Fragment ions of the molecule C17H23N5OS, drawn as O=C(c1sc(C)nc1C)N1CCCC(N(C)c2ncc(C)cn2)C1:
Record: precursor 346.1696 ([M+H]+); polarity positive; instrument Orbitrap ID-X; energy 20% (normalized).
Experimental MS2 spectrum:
140.0162 , 17 C6H6NOS+; 223.0899 , 42 C11H15N2OS+; 233.1398 , 3 C12H17N4O+; 346.1691 , 100 C17H24N5OS+
